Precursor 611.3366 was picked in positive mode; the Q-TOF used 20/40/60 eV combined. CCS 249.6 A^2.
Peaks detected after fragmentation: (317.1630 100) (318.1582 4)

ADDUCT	[2M+Na]+
FORMULA	C19H22N2O
RDBE	10
SMILES	CCc1ccc(NC(=O)C2CC(C)Nc3ccccc32)cc1
